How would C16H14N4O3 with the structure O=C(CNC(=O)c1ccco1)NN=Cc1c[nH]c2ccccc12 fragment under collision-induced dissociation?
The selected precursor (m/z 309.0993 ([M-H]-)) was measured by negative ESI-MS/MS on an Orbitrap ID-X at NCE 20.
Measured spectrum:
tall [over 30%]: [309.100]
medium [5 to 30%]: [158.072, 141.046, 143.062]
short [up to 5%]: [150.020, 167.046, 41.998, 192.042]
